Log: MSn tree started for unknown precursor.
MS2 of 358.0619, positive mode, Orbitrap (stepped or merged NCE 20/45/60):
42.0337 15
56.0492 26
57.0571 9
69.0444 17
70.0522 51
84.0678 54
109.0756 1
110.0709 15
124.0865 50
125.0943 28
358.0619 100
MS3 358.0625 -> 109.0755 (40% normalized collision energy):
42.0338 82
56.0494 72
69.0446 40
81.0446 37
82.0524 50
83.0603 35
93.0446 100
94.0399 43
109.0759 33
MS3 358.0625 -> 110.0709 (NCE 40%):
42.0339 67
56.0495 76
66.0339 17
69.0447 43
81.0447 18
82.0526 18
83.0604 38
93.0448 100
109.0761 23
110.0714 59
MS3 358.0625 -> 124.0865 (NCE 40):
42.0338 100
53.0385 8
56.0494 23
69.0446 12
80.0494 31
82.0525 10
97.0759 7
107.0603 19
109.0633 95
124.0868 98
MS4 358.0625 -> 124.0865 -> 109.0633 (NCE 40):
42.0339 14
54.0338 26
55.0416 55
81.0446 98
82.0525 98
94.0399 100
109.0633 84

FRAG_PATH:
C14H17ClN3O4S+ -(C8H8ClNO4S)-> C6H9N2+
C14H17ClN3O4S+ -(C9H9ClO4S)-> C5H8N3+
C14H17ClN3O4S+ -(C8H7ClO4S)-> C6H10N3+ -(CH3)-> C5H7N3+
Which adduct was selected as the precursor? [M+H]+. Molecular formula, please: C14H16ClN3O4S. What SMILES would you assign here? O=S(=O)(Nc1cn(C)nc1CC)c1cc2c(cc1Cl)OCCO2.
